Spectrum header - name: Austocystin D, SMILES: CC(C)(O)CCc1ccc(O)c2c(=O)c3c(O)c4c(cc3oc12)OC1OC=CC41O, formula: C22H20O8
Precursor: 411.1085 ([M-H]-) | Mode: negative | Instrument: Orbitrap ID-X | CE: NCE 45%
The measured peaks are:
≤ 5 %: 239.0341 [C14H7O4-]	266.0576 [C16H10O4-]	282.0528 [C16H10O5-]	307.0597 [C18H11O5-]	310.0461 [C17H10O6-]	312.0988 [C18H16O5-]	313.1070 [C18H17O5-]	337.1067 [C20H17O5-]	357.0956 [C19H17O7-]	365.1013 [C21H17O6-]
5–30 %: 339.1223 [C20H19O5-]	341.1012 [C19H17O6-]	349.1062 [C21H17O5-]	411.1069 [C22H19O8-]
> 30 %: 294.0522 [C17H10O5-]	355.1168 [C20H19O6-]	367.1172 [C21H19O6-]	368.0885 [C20H16O7-]	383.1119 [C21H19O7-]
